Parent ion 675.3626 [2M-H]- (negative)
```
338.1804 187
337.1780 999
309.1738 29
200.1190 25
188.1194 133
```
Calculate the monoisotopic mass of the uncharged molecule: 338.1855. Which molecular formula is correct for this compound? C18H22N6O. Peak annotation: 337.1780 C18H21N6O-, 188.1194 C11H14N3-. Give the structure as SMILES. n1c(C2CC2)n[nH]c1C1CN(C(=O)c2cnnc(C)c2)CC1C1CC1. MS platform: Bruker timsTOF Pro 2. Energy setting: 60 eV. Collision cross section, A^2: 260.8.
